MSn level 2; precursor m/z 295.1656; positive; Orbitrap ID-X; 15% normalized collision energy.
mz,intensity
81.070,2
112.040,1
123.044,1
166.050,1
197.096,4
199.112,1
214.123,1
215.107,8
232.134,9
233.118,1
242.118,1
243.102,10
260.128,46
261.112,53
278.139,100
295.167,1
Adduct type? [M+NH4]+
Candidate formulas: C15H19NO4 (+1.3 ppm), C13H21F2NOS (+2.1 ppm), C8H16F5N5 (-2.9 ppm), C16H15N5 (-3.5 ppm), C10H20ClN5O2 (+4.4 ppm); 7 CHNOPSFCl formulas within 5 ppm
Write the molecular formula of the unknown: C15H19NO4
Chemotaxonomic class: Lipids and lipid-like molecules > Prenol lipids > Terpene lactones
Proposed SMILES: C12CCC3(C)OC(=O)C1(CC(=O)C=C(C)C(N)=O)C3C2
Best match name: Pinthunamide
